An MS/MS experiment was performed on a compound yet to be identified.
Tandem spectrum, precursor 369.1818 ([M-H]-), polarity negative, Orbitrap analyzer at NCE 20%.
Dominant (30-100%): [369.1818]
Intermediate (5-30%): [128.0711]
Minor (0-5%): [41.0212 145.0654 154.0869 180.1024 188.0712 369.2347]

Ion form [M-H]-; neutral M computed as 369.1818 + 1.0073 = 370.1891.
Q: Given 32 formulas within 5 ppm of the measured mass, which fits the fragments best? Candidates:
C21H26N2O4 -0.5 ppm, 92%
C16H27ClN6O2 +1.8 ppm, 92%
C15H27N6O3P +2.3 ppm, 92%
C14H26N8O2S -2.3 ppm, 92%
Parsimony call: C21H26N2O4 (-0.5 ppm, RDBE 10) beats C16H27ClN6O2, which covers the fragments equally but needs more heteroatom kinds.
Fragment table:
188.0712 C11H10NO2-, loss of C10H15NO2
180.1024 C10H14NO2-, loss of C11H11NO2
128.0711 C6H10NO2-, loss of C15H15NO2
Structural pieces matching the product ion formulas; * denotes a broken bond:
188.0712 *NC(=O)c1coc2cc(C)c(C)cc12
180.1024 *C1CC(N(CC(=O)O)CC2CC2)C1
128.0711 *N(CC(=O)O)CC1CC1
With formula C21H26N2O4, the structure that explains the spectrum is Cc1cc2occ(C(=O)NC3CC(N(CC(=O)O)CC4CC4)C3)c2cc1C.
